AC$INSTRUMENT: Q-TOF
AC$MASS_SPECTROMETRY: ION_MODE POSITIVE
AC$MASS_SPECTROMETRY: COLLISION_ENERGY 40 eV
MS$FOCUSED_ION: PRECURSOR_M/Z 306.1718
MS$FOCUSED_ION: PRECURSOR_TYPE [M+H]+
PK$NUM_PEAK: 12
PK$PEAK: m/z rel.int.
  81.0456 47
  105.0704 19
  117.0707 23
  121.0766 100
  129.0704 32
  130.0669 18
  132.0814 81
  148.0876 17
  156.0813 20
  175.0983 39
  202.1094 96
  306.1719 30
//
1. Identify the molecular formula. C18H19N5
2. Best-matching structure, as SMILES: Cc1cc(C)n(-c2cncc(N3CCc4ccccc4C3)n2)n1
